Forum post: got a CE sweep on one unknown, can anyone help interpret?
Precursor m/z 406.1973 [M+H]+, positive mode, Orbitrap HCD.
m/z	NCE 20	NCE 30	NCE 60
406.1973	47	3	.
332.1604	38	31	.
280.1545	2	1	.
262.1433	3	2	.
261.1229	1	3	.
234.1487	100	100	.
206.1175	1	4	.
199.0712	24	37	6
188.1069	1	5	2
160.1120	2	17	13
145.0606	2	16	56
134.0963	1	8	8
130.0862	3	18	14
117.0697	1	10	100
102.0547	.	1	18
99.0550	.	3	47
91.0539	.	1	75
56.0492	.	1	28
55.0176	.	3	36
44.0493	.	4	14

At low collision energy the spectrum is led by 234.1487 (C14H20NO2+); at high energy, 117.0697 (C9H9+) takes over.
{"fragments": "332.1604 C17H22N3O4+; 234.1487 C14H20NO2+; 199.0712 C8H11N2O4+; 160.1120 C11H14N+; 145.0606 C5H9N2O3+; 130.0862 C6H12NO2+; 117.0697 C9H9+; 102.0547 C4H8NO2+", "formula": "C20H27N3O6", "class": "Organic acids and derivatives > Carboxylic acids and derivatives > Amino acids, peptides, and analogues", "name": "imidapril", "smiles": "CCOC(=O)C(CCc1ccccc1)NC(C)C(=O)N1C(=O)N(C)CC1C(=O)O"}
